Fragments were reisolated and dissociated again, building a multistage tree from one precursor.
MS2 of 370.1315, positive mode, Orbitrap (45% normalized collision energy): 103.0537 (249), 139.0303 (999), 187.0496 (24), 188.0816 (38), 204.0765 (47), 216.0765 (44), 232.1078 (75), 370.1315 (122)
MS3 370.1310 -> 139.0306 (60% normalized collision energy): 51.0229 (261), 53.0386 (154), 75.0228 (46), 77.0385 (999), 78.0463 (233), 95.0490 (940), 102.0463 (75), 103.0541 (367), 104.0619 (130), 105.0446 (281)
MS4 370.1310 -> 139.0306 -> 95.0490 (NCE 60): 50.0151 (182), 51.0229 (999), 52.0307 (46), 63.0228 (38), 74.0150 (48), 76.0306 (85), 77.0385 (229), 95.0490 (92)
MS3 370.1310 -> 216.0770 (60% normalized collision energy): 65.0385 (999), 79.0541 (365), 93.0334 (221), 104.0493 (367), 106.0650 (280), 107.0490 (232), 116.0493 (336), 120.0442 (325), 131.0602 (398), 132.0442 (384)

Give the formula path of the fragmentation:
C20H21ClN3O2+ -(C12H13N3O2)-> C8H8Cl+
C20H21ClN3O2+ -(C9H11Cl)-> C11H10N3O2+
1. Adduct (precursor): [M+H]+
2. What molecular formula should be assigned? C20H20ClN3O2
3. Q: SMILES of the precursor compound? CCOc1ccccc1-n1ccnc(NCCc2ccc(Cl)cc2)c1=O
